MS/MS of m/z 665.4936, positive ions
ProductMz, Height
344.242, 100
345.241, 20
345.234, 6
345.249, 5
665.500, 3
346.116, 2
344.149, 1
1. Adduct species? [2M+Na]+
2. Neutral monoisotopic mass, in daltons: 321.2529
3. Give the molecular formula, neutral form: C17H31N5O
4. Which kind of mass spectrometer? Bruker timsTOF Pro 2
5. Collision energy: 20 eV
6. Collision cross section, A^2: 272.8
